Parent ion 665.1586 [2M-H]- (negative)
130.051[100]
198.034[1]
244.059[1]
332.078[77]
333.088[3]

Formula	C14H14F3NO5
Smiles	O=C(O)C1CN(C(=O)Cc2ccc(OC(F)(F)F)cc2)CCO1
Name	4-{2-[4-(trifluoromethoxy)phenyl]acetyl}morpholine-2-carboxylic acid
Instrument	Bruker timsTOF Pro 2
Collision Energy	40 eV
Ccs	242.2
